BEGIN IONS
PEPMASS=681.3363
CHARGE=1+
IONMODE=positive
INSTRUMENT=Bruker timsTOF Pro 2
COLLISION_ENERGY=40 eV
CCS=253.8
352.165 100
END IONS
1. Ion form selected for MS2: [2M+Na]+
2. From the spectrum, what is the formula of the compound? C18H23N3O3
